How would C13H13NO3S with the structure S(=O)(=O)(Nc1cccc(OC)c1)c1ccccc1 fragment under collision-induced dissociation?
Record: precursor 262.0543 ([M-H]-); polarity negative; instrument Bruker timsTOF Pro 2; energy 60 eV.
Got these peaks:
  m/z (Th)         RA annotation
   77.0401         17      C6H5-
   78.0354         19     C5H4N-
   90.0333         26     C6H4N-
   93.0357         14     C6H5O-
  106.0287         17    C6H4NO-
  107.0373        100    C6H5NO-
  115.0574          8
  115.0626          7
  140.9996         16
  141.0029          8
  181.0515         47
  182.0598         35
